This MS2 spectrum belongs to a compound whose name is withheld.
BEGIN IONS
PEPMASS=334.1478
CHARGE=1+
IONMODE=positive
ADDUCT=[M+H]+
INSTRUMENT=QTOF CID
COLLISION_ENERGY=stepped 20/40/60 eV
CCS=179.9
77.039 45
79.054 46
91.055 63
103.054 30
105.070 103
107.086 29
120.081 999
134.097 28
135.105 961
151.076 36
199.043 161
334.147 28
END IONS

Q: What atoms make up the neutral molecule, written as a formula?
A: C18H23NO3S
Q: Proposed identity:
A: N-(2-ethyl-6-methylphenyl)-2-methoxy-4,5-dimethylbenzene-1-sulfonamide
Q: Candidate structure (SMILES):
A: CCc1cccc(C)c1NS(=O)(=O)c1cc(C)c(C)cc1OC
